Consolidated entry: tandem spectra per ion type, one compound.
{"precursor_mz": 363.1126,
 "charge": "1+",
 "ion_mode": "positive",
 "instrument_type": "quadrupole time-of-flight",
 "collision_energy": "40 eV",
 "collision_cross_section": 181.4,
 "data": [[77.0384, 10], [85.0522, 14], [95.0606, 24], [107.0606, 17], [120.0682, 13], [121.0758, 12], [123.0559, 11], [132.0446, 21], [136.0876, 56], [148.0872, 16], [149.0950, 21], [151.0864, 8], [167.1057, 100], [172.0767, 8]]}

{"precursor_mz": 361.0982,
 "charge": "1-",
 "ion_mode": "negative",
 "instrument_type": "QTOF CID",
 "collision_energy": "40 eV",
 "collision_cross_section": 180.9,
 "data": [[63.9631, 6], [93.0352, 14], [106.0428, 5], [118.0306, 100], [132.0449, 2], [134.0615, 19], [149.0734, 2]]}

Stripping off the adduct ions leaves 362.1053 from 363.1126 as [M+H]+; 362.1055 from 361.0982 as [M-H]-.
1. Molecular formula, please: C16H18N4O4S
2. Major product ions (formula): from the [M-H]- precursor, 134.0615 C8H8NO-; 118.0306 C7H4NO-; 63.9631 O2S-
3. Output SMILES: Cn1cc(C2OCCC2NS(=O)(=O)Cc2noc3ccccc23)cn1
4. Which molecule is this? 1-(1,2-benzoxazol-3-yl)-N-[(2R,3S)-2-(1-methyl-1H-pyrazol-4-yl)oxolan-3-yl]methanesulfonamide
